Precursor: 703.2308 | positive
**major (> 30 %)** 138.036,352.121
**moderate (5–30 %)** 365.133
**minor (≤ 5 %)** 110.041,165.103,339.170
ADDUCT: [2M+H]+
FORMULA: C18H14FN5O2
FRAGMENTS: 352.121 C18H15FN5O2+
GROUPS: benzene ring, pyridine, imidazole, aryl fluoride
SMILES: Cc1cnc(F)c(-c2nc(-c3cccc(-n4c(C)c[nH]c4=O)c3)no2)c1
INSTRUMENT: Bruker timsTOF Pro 2
COLLISION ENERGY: stepped 20/40/60 eV
CCS: 262.1
